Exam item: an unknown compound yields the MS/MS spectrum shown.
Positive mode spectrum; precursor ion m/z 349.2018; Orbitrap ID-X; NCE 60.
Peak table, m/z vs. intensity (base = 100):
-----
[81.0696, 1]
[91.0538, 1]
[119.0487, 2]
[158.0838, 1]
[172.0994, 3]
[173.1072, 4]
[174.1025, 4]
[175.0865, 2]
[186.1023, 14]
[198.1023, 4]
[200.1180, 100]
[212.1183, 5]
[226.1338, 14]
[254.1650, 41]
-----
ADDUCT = [M+H]+
FORMULA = C21H24N4O
SMILES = Cc1cc(C)c2ccc(N3CCCC(COc4ccncc4)C3)nc2n1
NAME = 2,4-dimethyl-7-{3-[(pyridin-4-yloxy)methyl]piperidin-1-yl}-1,8-naphthyridine
